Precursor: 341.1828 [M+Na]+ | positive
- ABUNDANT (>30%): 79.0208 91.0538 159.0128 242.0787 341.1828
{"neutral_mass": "318.1943", "candidate_formulas": "C13H27ClN6O (+0.3 ppm), C12H27N6O2P (+0.8 ppm), C18H26N2O3 (-2.4 ppm); 9 CHNOPSFCl formulas within 5 ppm", "formula": "C18H26N2O3", "fragments": "242.0787 C12H13NNaO3+, 91.0538 C7H7+", "smiles": "O=C(Nc1ccccc1OCC1CCCO1)NC1CCCCC1", "instrument": "Orbitrap ID-X", "collision_energy": "NCE 45"}
